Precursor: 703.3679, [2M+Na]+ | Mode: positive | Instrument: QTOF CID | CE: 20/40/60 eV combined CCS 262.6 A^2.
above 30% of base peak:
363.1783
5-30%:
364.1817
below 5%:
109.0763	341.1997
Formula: C19H24N4O2
Groups: amide; benzene ring
Smiles: Cn1c(CNC(=O)C2(c3ccccc3)CCCO2)nnc1C1CCC1
